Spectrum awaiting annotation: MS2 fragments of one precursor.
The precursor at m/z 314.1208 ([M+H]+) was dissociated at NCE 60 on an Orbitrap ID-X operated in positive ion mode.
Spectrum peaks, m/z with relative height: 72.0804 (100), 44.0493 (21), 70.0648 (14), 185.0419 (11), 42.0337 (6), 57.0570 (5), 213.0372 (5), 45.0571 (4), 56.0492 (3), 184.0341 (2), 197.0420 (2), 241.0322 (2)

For [M+H]+ the neutral molecule weighs 314.1208 - 1.0073 = 313.1135.
Mass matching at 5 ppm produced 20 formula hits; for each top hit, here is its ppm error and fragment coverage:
C10H15N7O5 +0.2 ppm, 100%
C18H19NO2S -0.4 ppm, 100%
C12H18F3NO5 -0.6 ppm, 100%
C10H23N3O4S2 +1.7 ppm, 100%
Coverage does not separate C18H19NO2S from C10H15N7O5; the formula is C18H19NO2S (-0.4 ppm, RDBE 10).
The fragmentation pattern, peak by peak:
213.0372 C13H9OS+, loss of C5H11NO
185.0419 C12H9S+, loss of C6H11NO2
72.0804 C4H10N+, loss of C14H10O2S
70.0648 C4H8N+, loss of C14H12O2S
57.0570 C3H7N+, loss of C15H13O2S
44.0493 C2H6N+, loss of C16H14O2S
42.0337 C2H4N+, loss of C16H16O2S
Candidate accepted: CN(C)CCOc1ccc2c(c1)Sc1ccccc1CC2=O, C18H19NO2S.
